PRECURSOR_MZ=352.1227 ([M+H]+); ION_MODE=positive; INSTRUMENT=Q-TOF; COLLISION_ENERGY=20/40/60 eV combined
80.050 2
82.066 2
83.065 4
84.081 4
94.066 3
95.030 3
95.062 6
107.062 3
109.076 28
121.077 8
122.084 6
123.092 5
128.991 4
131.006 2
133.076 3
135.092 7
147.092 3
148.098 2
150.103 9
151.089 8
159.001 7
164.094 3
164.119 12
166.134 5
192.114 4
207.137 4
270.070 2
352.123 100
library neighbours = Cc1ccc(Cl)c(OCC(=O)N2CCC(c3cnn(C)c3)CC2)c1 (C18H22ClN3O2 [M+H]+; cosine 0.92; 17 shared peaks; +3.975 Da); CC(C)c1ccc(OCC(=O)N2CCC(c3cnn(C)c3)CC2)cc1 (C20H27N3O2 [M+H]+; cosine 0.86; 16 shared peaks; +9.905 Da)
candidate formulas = C17H19ClFN3O2 (+1.3 ppm), C15H18FN5O2S (-3.1 ppm), C17H21NO5S (+3.9 ppm), C14H25NO5S2 (-5.7 ppm); 77 CHNOPSFCl formulas within 10 ppm
formula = C17H19ClFN3O2
fragments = 164.119 C9H14N3+; 159.001 C7H5ClFO+; 150.103 C8H12N3+; 135.092 C8H11N2+; 123.092 C7H11N2+; 122.084 C7H10N2+; 121.077 C7H9N2+; 109.076 C6H9N2+
smiles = Cn1cc(C2CCN(C(=O)COc3ccc(F)c(Cl)c3)CC2)cn1
